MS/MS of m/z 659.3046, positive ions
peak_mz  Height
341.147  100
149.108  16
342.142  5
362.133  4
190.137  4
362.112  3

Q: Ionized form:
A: [2M+Na]+
Q: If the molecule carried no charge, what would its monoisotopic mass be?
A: 318.1580
Q: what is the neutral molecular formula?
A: C17H22N2O4
Q: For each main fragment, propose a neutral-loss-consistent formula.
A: 341.147 C17H22N2NaO4+, 149.108 C9H13N2+
Q: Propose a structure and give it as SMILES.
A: CNC(=O)C1CN(C(=O)C2(c3cccc(OC)c3)CC2)CCO1
Q: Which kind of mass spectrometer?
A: Bruker timsTOF Pro 2
Q: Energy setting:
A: 60 eV
Q: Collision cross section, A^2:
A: 242.9
